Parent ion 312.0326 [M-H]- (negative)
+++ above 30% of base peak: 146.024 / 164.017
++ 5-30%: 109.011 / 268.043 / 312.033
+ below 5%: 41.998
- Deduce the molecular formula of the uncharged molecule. C16H11NO4S
- Indicative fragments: 41.998 = cyanate
- Give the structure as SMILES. O=C(O)c1ccccc1SCN1C(=O)c2ccccc2C1=O
- Which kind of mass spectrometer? Orbitrap ID-X
- CE: 15% (normalized)
